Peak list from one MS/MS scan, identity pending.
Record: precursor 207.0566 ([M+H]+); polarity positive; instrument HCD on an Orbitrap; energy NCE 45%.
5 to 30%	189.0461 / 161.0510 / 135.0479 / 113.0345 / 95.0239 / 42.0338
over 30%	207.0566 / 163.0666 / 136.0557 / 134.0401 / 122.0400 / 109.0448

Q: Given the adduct [M+H]+, what is the neutral mass? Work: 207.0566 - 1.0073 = 206.0493 Da.
Formula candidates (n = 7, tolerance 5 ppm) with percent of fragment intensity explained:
C10H7FN2O2 +0.8 ppm, 100%
C11H11O2P -1.7 ppm, 2%
C7H8F2N2O3 -4.7 ppm, 23%
C7H8F2N2O3 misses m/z 163.0666; C10H7FN2O2 gets it as C9H8FN2+.
Formula C10H7FN2O2 matches the most product ion signal (+0.8 ppm, 8 rings plus double bonds).
Fragment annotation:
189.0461 C10H6FN2O+, loss of water (H2O)
163.0666 C9H8FN2+, loss of carbon dioxide (CO2)
161.0510 C9H6FN2+, loss of formic acid (or H2O + CO) (CH2O2)
113.0345 C4H5N2O2+, loss of C6H3F
109.0448 C7H6F+, loss of C3H2N2O2; fluorobenzyl
95.0239 C4H3N2O+, loss of C6H5FO
These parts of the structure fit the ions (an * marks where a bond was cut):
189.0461 *C(=O)c1cncn1-c1ccc(F)cc1
163.0666 *c1cncn1-c1ccc(F)cc1
161.0510 *c1cncn1-c1ccc(F)cc1
113.0345 *n1cncc1C(=O)O
Identity: 1-(4-fluorophenyl)-1H-imidazole-5-carboxylic acid, C10H7FN2O2, structure n1cc(C(=O)O)n(-c2ccc(F)cc2)c1.
